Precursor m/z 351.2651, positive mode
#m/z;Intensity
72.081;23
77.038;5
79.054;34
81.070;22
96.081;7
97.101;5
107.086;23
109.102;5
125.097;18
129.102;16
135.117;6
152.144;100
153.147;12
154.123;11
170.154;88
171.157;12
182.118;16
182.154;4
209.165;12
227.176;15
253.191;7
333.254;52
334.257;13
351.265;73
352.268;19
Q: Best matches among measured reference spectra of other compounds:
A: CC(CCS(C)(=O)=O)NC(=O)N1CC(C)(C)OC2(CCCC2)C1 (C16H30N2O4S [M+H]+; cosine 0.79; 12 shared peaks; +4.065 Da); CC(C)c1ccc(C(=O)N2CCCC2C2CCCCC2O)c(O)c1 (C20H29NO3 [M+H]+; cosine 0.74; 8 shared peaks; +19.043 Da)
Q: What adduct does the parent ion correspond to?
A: [M+H]+
Q: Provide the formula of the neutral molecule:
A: C20H34N2O3
Q: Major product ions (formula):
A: 333.254 C20H33N2O2+; 170.154 C10H20NO+; 152.144 C10H18N+
Q: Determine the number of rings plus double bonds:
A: 5
Q: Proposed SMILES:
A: CC1(C)CN(C(=O)CNC(=O)CCC2CCCC2)CC2(CCCC2)O1
Q: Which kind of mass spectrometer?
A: Bruker timsTOF Pro 2
Q: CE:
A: stepped 20/40/60 eV
Q: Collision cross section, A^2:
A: 194.6
